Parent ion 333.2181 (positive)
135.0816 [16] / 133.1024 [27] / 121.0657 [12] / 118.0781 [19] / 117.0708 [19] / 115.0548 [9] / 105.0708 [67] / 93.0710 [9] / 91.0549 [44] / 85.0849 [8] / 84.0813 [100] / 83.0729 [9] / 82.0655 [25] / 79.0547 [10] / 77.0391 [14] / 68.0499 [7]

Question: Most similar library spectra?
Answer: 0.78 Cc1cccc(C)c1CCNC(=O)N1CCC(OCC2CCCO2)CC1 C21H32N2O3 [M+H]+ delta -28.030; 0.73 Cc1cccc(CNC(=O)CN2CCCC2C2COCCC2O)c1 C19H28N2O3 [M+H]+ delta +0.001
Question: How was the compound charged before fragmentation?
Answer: [M+H]+
Question: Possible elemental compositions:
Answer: C17H33O4P (-2.5 ppm), C19H28N2O3 (+2.5 ppm), C16H32N2O3S (-7.6 ppm), C19H31ClF2 (+7.8 ppm), C17H27F3N2O (+9.9 ppm); 19 CHNOPSFCl formulas within 10 ppm
Question: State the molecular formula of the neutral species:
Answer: C19H28N2O3
Question: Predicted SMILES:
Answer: CC(=O)N1CCC(NC(=O)COc2cc(C(C)C)ccc2C)CC1
Question: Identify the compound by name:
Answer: N-(1-acetylpiperidin-4-yl)-2-[2-methyl-5-(propan-2-yl)phenoxy]acetamide
Question: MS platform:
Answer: Bruker timsTOF Pro 2
Question: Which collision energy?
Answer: 60 eV
Question: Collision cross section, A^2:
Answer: 186.1
